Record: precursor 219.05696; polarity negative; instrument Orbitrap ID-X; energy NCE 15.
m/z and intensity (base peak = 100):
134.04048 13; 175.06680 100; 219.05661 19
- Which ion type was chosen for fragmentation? [M-H]-
- Which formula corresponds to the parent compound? C11H9FN2O2
- Identify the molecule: 1-(3-fluorophenyl)-3-methyl-1H-pyrazole-4-carboxylic acid
- Propose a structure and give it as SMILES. Cc1nn(-c2cccc(F)c2)cc1C(=O)O
